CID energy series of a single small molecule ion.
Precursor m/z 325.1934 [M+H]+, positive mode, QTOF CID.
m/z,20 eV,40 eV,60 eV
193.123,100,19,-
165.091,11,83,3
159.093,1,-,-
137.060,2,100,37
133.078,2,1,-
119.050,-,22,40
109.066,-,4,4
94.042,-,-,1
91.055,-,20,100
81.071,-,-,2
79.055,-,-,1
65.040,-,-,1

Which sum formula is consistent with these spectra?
C17H25FN2O3
Proposed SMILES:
CCOc1ccc(C(C)NC(=O)C2(F)CCNC2)cc1OCC
